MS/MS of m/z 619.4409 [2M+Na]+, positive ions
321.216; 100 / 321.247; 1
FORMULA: C16H30N2O3
FRAGMENTS: 321.216 C16H30N2NaO3+
INSTRUMENT: Bruker timsTOF Pro 2
COLLISION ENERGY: 60 eV
CCS: 282.9
